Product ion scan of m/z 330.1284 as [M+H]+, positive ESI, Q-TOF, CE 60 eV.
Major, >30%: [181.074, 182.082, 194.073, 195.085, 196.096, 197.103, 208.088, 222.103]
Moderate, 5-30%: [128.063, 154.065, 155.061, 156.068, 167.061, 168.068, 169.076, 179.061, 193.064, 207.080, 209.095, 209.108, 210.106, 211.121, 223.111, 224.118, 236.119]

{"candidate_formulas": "C17H19N3O2S (+4.0 ppm), C19H17F2NO2 (-4.9 ppm), C16H21ClFNO3 (+5.2 ppm), C14H15N7O3 (-7.6 ppm), C11H22Cl2FN5O (+7.8 ppm); 52 CHNOPSFCl formulas within 10 ppm", "formula": "C17H19N3O2S", "fragments": "224.118 C14H14N3+; 222.103 C14H12N3+; 211.121 C14H15N2+; 209.108 C14H13N2+; 208.088 C13H10N3+; 182.082 C12H10N2+; 181.074 C12H9N2+; 168.068 C11H8N2+", "smiles": "Cc1cc(C)c2ncc(C#N)c(N3CCS(=O)(=O)C(C)C3)c2c1"}
